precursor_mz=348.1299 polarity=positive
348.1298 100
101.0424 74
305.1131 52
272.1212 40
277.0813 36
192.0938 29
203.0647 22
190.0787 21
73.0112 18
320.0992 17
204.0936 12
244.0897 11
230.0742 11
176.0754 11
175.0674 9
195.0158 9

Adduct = [M+H]+
Neutral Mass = 347.1216
Formula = C16H18FN5OS
Smiles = CSC1(C(=O)Nc2cc(-n3nnnc3C3CC3)ccc2F)CCC1
Instrument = Bruker timsTOF Pro 2
Collision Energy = 20/40/60 eV combined
Ccs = 185.4
